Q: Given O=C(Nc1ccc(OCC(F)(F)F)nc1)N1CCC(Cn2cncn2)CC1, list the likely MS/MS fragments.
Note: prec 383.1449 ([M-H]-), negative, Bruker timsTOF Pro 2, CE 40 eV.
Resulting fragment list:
135.020	0.406
147.056	0.044
175.088	0.045
218.094	0.028
228.089	0.030
256.121	1.000
299.126	0.056
300.134	0.213
